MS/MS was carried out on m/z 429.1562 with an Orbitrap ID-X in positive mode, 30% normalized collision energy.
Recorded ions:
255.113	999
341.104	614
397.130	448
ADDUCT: [M+H-2H2O]+
FORMULA: C24H24N4O6
PRECURSOR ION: C24H21N4O4+
CLASS: Carboxylic acids and derivatives / Amino acids, peptides, and analogues
SMILES: COC(=O)C(CC1(O)c2ccccc2N2C(=O)C(C)(C)N(O)C21)n1cnc2ccccc2c1=O
NAME: Tryptoquivaline R
